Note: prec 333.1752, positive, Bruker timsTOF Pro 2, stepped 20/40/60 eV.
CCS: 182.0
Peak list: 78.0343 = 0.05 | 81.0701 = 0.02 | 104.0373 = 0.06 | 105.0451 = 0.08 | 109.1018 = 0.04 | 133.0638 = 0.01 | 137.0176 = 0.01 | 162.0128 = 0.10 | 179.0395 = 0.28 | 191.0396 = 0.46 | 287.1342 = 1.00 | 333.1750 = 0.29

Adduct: [M+H]+
Neutral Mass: 332.1671
Formula: C17H24N4OS
Precursor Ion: C17H25N4OS+
Fragments: 287.1342 C15H19N4S+; 191.0396 C8H7N4S+; 179.0395 C7H7N4S+; 162.0128 C7H4N3S+; 78.0343 C5H4N+
Neutral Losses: C2H6O (ethanol) to 287.1342
Smiles: CCOC(CCNc1nnc(-c2ccccn2)s1)C1CCCC1
Name: N-(3-cyclopentyl-3-ethoxypropyl)-5-(pyridin-2-yl)-1,3,4-thiadiazol-2-amine
